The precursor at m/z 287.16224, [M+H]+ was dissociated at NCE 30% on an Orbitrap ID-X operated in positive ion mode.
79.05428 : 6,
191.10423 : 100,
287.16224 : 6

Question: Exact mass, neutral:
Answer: 286.1542
Question: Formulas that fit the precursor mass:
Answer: C11H19FN6O2 (-1.4 ppm), C13H22F4O2 (-2.2 ppm), C14H18N6O (+2.6 ppm), C12H23N4O2P (-3.1 ppm), C10H23FN2O6 (+3.3 ppm); 8 CHNOPSFCl formulas within 5 ppm
Question: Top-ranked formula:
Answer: C14H18N6O
Question: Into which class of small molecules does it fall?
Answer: Nucleoside and nucleotide analogues / Cyclopentyl nucleosides
Question: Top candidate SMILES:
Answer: Nc1nc(NC2CC2)c2ncn(C3C=CC(CO)C3)c2n1
Question: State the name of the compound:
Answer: abacavir
